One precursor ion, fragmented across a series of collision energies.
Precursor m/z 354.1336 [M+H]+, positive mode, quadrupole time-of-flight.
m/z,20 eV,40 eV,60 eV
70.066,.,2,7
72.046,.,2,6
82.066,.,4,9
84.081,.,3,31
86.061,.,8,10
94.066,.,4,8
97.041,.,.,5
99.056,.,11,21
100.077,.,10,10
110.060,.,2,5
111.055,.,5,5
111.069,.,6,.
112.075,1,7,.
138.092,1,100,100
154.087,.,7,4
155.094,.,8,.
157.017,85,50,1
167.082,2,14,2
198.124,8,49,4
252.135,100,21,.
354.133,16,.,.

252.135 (C12H18N3O3+) dominates at low energy and 138.092 (C8H12NO+) at high energy.
Fragments: 252.135 C12H18N3O3+; 198.124 C9H16N3O2+; 167.082 C8H11N2O2+; 157.017 C6H6ClN2O+; 138.092 C8H12NO+; 100.077 C5H10NO+; 99.056 C4H7N2O+; 84.081 C5H10N+
Formula: C15H20ClN5O3
Smiles: c1nn(C)cc1OC1COCC1N(C)C(=O)CCn1cc(Cl)cn1
